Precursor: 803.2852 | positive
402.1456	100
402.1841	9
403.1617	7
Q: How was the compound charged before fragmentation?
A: [2M+H]+
Q: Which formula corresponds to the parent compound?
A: C23H19N3O4
Q: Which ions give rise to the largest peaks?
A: 402.1456 C23H20N3O4+
Q: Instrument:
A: Bruker timsTOF Pro 2
Q: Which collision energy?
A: 20 eV
Q: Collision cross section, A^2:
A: 294.9
